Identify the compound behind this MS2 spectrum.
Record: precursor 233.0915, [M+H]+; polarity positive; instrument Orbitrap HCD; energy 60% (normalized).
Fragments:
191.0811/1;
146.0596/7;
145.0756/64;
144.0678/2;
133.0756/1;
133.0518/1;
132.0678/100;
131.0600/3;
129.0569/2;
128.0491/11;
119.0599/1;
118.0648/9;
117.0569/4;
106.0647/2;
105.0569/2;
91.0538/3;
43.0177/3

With [M+H]+ as the ion type, we get M = 233.0915 - 1.0073 = 232.0842.
Neutral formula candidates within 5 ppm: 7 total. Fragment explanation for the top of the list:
C7H13ClN6O +1.2 ppm, 5%
C10H14F2N2S -1.5 ppm, 57%
C6H13N6O2P +2.0 ppm, 97%
C12H12N2O3 -2.5 ppm, 100%
The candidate C12H12N2O3 wins on explained fragment intensity; error -2.5 ppm, RDBE 8.
Annotated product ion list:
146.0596 C9H8NO+, loss of C3H5NO2
145.0756 C9H9N2+, loss of C3H4O3
132.0678 C8H8N2+, loss of C4H5O3
131.0600 C8H7N2+, loss of C4H6O3
128.0491 C9H6N+, loss of C3H7NO3
118.0648 C8H8N+, loss of C4H5NO3
117.0569 C8H7N+, loss of C4H6NO3
Substructures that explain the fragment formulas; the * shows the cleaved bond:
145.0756 *Cn1ccc2c(N*)cccc21
132.0678 *Nc1cccc2c1ccn2*
131.0600 *Nc1cccc2c1ccn2*
128.0491 *Cn1ccc2c(*)cccc21
Solution: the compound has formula C12H12N2O3 and SMILES CC(=O)Nc1cccc2c1ccn2CC(=O)O.
